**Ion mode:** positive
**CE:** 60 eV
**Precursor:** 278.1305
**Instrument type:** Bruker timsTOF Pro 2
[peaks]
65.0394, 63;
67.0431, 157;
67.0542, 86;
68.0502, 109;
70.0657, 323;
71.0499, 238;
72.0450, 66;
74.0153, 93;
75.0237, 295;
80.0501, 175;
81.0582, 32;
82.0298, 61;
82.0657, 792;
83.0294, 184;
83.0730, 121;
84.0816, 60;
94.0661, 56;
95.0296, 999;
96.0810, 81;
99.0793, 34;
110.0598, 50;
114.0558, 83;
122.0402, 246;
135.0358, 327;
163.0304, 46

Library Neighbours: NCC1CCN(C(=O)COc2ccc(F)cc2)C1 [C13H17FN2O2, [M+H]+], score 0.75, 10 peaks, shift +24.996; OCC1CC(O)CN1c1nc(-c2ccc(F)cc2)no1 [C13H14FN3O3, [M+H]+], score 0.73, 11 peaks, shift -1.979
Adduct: [M+H]+
Candidate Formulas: C7H16FN9S (-0.4 ppm), C14H16FN3O2 (+2.1 ppm), C11H17F2N3O3 (-2.1 ppm), C9H19N5O3S (+8.5 ppm); 17 CHNOPSFCl formulas within 10 ppm
Formula: C14H16FN3O2
Fragments: 135.0358 C7H4FN2+; 95.0296 C6H4F+; 83.0730 C5H9N+; 82.0657 C5H8N+; 71.0499 C4H7O+; 70.0657 C4H8N+; 68.0502 C4H6N+; 67.0431 C4H5N+
Smiles: n1c(-c2ccc(F)cc2)noc1N1CCC(OC)CC1
Name: 1-[3-(4-fluorophenyl)-1,2,4-oxadiazol-5-yl]-4-methoxypiperidine
